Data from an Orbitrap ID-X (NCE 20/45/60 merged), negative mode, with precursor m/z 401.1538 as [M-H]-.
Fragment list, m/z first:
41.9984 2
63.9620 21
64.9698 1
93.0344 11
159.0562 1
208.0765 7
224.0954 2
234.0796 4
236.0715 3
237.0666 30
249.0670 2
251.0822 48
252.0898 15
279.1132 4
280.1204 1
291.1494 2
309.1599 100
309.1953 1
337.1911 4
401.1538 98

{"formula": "C21H26N2O4S", "smiles": "CCCCOc1ccc(C(=O)Nc2cc(N3CCCS3(=O)=O)ccc2C)cc1"}
